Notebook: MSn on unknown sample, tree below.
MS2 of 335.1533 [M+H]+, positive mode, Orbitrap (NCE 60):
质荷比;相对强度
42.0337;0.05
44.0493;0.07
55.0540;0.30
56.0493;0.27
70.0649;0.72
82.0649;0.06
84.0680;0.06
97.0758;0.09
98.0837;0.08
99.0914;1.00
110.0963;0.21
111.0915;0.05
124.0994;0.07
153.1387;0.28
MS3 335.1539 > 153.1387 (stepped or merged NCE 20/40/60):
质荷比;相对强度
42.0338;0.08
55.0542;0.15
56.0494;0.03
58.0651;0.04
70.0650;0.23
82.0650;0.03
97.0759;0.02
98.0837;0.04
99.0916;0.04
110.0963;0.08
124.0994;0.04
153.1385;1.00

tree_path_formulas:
C16H23N4O2S+ -(C7H6N2O2S)-> C9H17N2+
- Composition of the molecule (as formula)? C16H22N4O2S
- Compound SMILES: O=S1(=O)N=C(CN2CCN(CC3CC3)CC2)Nc2ccccc21
